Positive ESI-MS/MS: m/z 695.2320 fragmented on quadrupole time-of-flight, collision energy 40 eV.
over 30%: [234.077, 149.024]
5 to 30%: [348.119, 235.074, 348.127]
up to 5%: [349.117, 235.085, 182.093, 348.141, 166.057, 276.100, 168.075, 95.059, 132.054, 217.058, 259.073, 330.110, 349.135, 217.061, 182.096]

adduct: [2M+H]+
neutral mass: 347.1117
formula: C16H17N3O6
precursor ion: C32H35N6O12+
smiles: c1(C2COCCN2C(=O)c2cccc(C(=O)O)c2)noc(COC)n1
name: 3-{3-[5-(methoxymethyl)-1,2,4-oxadiazol-3-yl]morpholine-4-carbonyl}benzoic acid
